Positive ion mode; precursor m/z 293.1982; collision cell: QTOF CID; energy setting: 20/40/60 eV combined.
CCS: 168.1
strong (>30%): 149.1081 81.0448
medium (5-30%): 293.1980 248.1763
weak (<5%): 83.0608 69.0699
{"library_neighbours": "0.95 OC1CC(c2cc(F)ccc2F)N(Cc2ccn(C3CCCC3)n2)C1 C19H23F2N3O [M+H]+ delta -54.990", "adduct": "[M+H]+", "formula": "C15H24N4O2", "fragments": "248.1763 C14H22N3O+, 149.1081 C9H13N2+, 81.0448 C4H5N2+", "rdbe": "6", "smiles": "CC1OCCN(Cc2ccn(C3CCCC3)n2)C1C(N)=O"}
